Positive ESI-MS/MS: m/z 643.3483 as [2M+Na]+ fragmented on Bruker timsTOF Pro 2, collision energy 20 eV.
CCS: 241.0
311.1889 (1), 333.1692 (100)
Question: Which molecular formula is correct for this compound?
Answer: C18H22N4O
Question: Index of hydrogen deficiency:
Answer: 10
